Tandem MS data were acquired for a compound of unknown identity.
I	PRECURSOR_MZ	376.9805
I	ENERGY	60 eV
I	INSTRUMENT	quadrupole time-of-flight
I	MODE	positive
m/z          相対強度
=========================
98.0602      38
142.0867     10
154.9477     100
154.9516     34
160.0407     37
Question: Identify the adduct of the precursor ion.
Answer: [M+H]+
Question: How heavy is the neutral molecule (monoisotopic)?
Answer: 375.9729
Question: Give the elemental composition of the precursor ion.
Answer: C12H14BrN2O5S+
Question: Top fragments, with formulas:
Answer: 154.9477 C6H4Br+; 98.0602 C5H8NO+
Question: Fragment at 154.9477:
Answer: C6H4Br+
Question: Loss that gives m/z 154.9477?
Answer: C6H10N2O5S
Question: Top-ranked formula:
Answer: C12H13BrN2O5S
Question: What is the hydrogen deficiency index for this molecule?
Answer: 7
Question: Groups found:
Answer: carboxylic acid; lactam; sulfonamide; benzene ring; aryl bromide
Question: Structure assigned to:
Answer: 3-bromo-4-[(1-methyl-5-oxopyrrolidin-3-yl)sulfamoyl]benzoic acid
Question: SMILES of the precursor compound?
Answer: CN1CC(NS(=O)(=O)c2ccc(C(=O)O)cc2Br)CC1=O
